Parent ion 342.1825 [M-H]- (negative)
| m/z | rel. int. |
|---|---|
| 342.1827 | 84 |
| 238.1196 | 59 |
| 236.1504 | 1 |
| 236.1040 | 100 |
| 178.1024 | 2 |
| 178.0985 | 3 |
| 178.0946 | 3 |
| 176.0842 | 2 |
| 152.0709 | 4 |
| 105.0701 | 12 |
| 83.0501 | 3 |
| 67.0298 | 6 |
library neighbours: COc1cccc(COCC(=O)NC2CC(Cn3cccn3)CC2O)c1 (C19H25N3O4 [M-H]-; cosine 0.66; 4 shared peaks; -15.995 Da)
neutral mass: 343.1896
candidate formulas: C19H25N3O3 (+0.5 ppm), C17H27F2N3S (+1.2 ppm), C13H26N7O2P (+3.5 ppm), C11H30ClN7OS (-6.8 ppm); 38 CHNOPSFCl formulas within 10 ppm
formula: C19H25N3O3
fragments: 238.1196 C11H16N3O3-; 236.1040 C11H14N3O3-; 105.0701 C8H9-
rdbe: 9
smiles: Cc1ccccc1COCC(=O)NC1CC(Cn2cccn2)CC1O
name: rac-N-[(1R,2R)-2-hydroxy-4-[(1H-pyrazol-1-yl)methyl]cyclopentyl]-2-[(2-methylphenyl)methoxy]acetamide
instrument: Bruker timsTOF Pro 2
collision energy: stepped 20/40/60 eV
ccs: 190.3
